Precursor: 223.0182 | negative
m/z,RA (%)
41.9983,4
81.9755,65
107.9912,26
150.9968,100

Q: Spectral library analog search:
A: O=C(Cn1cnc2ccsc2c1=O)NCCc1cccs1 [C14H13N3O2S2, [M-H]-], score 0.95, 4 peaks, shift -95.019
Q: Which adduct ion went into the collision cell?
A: [M-H]-
Q: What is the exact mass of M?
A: 224.0256
Q: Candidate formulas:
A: C9H8N2O3S (-0.4 ppm), C8H10ClFO4 (+1.4 ppm), C7H2F2N6O (-1.5 ppm), C9H5F5O (-2.6 ppm), C9H6ClFN4 (-4.6 ppm); 9 CHNOPSFCl formulas within 5 ppm
Q: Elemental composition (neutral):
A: C9H8N2O3S
Q: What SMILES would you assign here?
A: O=C(O)CCn1cnc2ccsc2c1=O
Q: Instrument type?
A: Orbitrap ID-X, MSn scans merged into one pseudo-MS2
Q: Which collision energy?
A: merged NCE 15/20/40/60
